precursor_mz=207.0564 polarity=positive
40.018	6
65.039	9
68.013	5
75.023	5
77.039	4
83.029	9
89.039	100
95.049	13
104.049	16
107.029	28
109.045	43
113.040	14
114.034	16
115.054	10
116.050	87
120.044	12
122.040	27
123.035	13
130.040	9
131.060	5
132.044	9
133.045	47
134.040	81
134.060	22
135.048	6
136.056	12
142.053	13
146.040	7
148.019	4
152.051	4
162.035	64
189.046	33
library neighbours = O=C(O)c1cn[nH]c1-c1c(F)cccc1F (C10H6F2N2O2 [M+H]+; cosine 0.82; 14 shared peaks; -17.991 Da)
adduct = [M+H]+
formula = C10H7FN2O2
diagnostic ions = 109.045 = fluorobenzyl, 77.039 = phenyl
smiles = O=C(O)c1cn[nH]c1-c1ccccc1F
name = 3-(2-FLUOROPHENYL)-1H-PYRAZOLE-4-CARBOXYLIC ACID
instrument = Orbitrap ID-X
collision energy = NCE 60
